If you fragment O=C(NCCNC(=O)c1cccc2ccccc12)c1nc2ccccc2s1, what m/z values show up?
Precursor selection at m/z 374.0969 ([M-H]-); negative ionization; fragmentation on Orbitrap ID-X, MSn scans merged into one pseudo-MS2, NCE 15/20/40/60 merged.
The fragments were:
strong (>30%): 239.082 134.007 57.976 41.998
medium (5-30%): 374.098
